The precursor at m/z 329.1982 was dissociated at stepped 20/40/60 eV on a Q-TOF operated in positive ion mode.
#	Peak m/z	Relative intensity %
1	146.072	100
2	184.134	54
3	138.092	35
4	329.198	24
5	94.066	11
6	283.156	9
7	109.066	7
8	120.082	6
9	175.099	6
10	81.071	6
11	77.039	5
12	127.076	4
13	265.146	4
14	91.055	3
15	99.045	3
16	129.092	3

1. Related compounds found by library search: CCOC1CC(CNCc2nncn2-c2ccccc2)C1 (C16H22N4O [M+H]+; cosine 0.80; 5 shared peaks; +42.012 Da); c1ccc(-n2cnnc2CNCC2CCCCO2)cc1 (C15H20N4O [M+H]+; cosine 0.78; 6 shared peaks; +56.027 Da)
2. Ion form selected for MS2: [M+H]+
3. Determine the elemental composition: C18H24N4O2
4. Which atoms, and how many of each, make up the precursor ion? C18H25N4O2+
5. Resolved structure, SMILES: CCOC1CC(NCc2nncn2-c2ccccc2)C12CCCO2
